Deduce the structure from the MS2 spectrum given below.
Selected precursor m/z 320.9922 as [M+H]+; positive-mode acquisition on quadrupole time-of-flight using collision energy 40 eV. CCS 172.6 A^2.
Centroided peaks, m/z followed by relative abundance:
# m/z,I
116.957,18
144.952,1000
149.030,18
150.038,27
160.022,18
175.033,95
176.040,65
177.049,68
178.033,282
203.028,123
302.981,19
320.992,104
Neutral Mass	319.9845
Precursor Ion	C14H10ClN2OS2+
Formula	C14H9ClN2OS2
Smiles	O=C(Nc1ccc(-c2nccs2)cc1)c1sccc1Cl
